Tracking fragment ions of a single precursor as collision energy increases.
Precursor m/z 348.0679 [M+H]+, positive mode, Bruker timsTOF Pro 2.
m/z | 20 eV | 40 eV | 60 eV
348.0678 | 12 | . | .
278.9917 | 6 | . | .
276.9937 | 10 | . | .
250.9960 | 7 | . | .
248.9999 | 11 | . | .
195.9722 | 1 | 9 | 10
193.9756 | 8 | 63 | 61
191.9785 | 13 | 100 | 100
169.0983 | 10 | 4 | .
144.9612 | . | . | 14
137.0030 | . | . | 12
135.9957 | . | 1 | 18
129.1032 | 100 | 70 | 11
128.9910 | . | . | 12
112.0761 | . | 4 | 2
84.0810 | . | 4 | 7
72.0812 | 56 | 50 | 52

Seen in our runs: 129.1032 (C6H13N2O+) tops the low-energy scan, 191.9785 (C7H5Cl2FN+) tops the high-energy scan.
For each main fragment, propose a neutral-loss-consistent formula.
276.9937 C10H8Cl2FN2O2+, 248.9999 C9H8Cl2FN2O+, 191.9785 C7H5Cl2FN+, 169.0983 C8H13N2O2+, 144.9612 C6H3Cl2+, 129.1032 C6H13N2O+, 128.9910 C6H3ClF+, 72.0812 C4H10N+
Which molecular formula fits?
C14H16Cl2FN3O2
Output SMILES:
N(CC(=O)N1CCCC1)C(=O)CNc1c(F)cc(Cl)cc1Cl
